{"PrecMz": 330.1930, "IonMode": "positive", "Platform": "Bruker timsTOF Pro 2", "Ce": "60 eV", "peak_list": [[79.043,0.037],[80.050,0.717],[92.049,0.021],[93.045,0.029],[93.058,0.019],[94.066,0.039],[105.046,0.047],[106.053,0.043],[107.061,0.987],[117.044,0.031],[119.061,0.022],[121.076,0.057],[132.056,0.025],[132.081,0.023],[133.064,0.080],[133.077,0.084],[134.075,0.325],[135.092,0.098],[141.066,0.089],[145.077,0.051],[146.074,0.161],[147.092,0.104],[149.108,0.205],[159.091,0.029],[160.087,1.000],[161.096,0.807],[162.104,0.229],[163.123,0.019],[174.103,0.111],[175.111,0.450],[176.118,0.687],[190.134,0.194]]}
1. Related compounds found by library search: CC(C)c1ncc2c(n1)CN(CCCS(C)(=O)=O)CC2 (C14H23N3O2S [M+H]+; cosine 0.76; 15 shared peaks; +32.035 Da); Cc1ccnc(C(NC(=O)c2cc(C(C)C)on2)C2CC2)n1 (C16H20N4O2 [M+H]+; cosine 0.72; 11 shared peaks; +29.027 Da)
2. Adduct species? [M+H]+
3. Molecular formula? C17H23N5O2
4. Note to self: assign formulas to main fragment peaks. 190.134 C11H16N3+; 176.118 C10H14N3+; 174.103 C10H12N3+; 162.104 C9H12N3+; 160.087 C9H10N3+; 149.108 C9H13N2+; 147.092 C9H11N2+; 107.061 C6H7N2+
5. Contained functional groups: tertiary amine, pyrimidine
6. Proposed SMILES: n1(C)c(=O)cc(CN2CCc3cnc(C(C)C)nc3C2)n(C)c1=O
